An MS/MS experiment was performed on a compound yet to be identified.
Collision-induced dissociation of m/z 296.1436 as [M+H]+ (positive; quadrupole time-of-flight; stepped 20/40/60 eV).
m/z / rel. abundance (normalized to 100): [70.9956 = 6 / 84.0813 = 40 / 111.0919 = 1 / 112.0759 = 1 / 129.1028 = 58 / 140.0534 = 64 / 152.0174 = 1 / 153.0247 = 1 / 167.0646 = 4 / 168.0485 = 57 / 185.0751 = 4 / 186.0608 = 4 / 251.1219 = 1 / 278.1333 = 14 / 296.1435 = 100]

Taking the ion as [M+H]+, the neutral mass is 296.1436 - 1.0073 = 295.1363 Da.
Within 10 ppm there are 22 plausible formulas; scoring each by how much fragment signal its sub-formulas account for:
C11H22FN3O3S -0.9 ppm, 69%
C12H26NO3PS -2.6 ppm, 43%
C14H21N3O2S +3.0 ppm, 98%
C9H22ClN7S +5.9 ppm, 43%
C9H19F2N7S -9.3 ppm, 45%
The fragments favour C14H21N3O2S (+3.0 ppm; RDBE 6).
Fragment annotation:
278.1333 C14H20N3OS+, loss of water (H2O)
168.0485 C8H10NOS+, loss of C6H12N2O
140.0534 C7H10NS+, loss of C7H12N2O2
129.1028 C6H13N2O+, loss of C8H9NOS
84.0813 C5H10N+, loss of C9H12N2O2S
Our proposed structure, s1cc(CC(=O)NC2CCCCNC2=O)nc1C(C)C, matches the formula C14H21N3O2S.
